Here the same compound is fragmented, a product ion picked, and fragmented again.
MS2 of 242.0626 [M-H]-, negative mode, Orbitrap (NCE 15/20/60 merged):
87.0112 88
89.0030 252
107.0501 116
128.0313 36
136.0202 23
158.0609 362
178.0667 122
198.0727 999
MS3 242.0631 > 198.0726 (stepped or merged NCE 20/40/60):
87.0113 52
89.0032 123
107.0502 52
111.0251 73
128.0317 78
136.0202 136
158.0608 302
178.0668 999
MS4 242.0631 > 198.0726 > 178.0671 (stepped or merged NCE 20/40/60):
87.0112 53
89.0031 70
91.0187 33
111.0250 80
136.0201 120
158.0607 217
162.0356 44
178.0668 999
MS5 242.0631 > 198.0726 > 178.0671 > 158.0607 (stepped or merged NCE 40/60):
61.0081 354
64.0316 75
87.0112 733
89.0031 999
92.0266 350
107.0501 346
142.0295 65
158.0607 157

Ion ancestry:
C11H10F2NO3- -(CO2)-> C10H10F2NO- -(FH)-> C10H9FNO- -(FH)-> C10H8NO-
Formula	C11H11F2NO3
Name	2,4-difluoro-5-(2-methylpropanamido)benzoic acid
Smiles	CC(C)C(=O)Nc1cc(C(=O)O)c(F)cc1F
